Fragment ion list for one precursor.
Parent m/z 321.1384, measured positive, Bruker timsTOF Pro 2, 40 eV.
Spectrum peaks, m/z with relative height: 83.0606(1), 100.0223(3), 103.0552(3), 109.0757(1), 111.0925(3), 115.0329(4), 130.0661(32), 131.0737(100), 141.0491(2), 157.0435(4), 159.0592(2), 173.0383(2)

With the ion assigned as [M+H]+, the free molecule has mass 321.1384 - 1.0073 = 320.1311.
Taking C15H20N4O2S from the 49 candidates at 10 ppm (+1.3 ppm error, RDBE 8).
Reading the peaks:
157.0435 C6H9N2OS+, loss of C9H12N2O
131.0737 C9H9N+, loss of C6H12N3O2S
130.0661 C9H8N+, loss of C6H13N3O2S
115.0329 C4H7N2S+, loss of C11H14N2O2
103.0552 C8H7+, loss of C7H14N4O2S
The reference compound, CCn1cc(S(=O)(=O)NC2Cc3ccccc3C2N)nc1C, has the formula C15H20N4O2S.
